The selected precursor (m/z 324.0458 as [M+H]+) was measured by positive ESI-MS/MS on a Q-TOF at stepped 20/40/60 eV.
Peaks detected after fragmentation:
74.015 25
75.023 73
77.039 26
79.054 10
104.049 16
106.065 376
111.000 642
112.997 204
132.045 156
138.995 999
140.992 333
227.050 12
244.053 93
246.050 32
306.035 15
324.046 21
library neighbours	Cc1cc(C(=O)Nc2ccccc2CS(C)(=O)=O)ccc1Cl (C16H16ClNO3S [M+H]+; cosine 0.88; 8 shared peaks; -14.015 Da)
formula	C15H14ClNO3S
smiles	c1(NC(=O)c2cccc(Cl)c2)ccccc1CS(C)(=O)=O
